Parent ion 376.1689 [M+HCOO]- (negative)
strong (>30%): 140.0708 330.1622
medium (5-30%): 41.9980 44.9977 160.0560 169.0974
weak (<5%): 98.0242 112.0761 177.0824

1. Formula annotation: C18H22FN3O2
2. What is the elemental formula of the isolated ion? C19H23FN3O4-
3. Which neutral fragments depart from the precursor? CH2O2 (formic acid from the adduct) to 330.1622
4. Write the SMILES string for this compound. CC(C)NC(=O)C1CC(=O)N(CCc2c[nH]c3ccc(F)cc23)C1
5. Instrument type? Orbitrap ID-X
6. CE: merged NCE 15/20/60
